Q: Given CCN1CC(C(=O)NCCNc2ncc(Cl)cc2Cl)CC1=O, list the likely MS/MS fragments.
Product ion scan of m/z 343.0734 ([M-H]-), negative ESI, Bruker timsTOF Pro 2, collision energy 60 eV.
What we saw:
97.9794[0.04]
98.0248[0.09] C4H4NO2-
124.9914[1.00] C5H2ClN2-
134.0698[0.02]
160.9674[0.18] C5H3Cl2N2-
CCS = 179.2
